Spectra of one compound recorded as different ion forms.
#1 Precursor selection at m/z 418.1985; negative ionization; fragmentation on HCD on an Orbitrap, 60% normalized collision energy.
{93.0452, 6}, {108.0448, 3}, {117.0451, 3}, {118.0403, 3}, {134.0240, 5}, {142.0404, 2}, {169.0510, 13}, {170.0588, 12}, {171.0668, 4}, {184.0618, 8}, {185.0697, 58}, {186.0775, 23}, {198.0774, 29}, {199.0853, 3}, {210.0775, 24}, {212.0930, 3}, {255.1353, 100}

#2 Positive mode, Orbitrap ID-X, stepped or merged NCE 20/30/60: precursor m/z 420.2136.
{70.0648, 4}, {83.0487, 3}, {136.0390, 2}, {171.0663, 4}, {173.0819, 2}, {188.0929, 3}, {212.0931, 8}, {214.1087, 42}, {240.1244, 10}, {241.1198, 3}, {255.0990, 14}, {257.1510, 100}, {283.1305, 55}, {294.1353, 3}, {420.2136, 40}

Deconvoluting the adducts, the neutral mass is 419.2058 from 418.1985 as [M-H]-; 419.2063 from 420.2136 as [M+H]+.
Deduce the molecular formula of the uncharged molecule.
C22H25N7O2
Label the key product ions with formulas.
from the [M+H]+ precursor, 283.1305 C14H15N6O+, 257.1510 C13H17N6+, 255.0990 C12H11N6O+, 240.1244 C13H14N5+, 214.1087 C11H12N5+
Connectivity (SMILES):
CCOc1ccccc1NC(=O)N1CCN(c2ccc(Nc3cccnc3)nn2)CC1
